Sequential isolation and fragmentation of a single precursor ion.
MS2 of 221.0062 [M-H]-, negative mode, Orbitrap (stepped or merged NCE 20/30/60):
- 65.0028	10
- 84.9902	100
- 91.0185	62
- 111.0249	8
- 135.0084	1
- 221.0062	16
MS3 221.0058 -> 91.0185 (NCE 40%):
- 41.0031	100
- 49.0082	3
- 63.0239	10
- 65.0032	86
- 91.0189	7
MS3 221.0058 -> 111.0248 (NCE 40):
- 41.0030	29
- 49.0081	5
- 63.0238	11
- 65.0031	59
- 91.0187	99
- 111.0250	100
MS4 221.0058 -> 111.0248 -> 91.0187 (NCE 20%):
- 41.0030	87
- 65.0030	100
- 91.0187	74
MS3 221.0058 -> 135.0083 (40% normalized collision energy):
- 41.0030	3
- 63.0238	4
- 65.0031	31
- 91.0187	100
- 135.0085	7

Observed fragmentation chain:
C8H4F3O4- -(C2HF3O3)-> C6H3O-
C8H4F3O4- -(CHF3O)-> C7H3O3-
formula: C8H5F3O4
smiles: O=C(O)c1cccc(O)c1OC(F)(F)F
name: 3-hydroxy-2-(trifluoromethoxy)benzoic acid
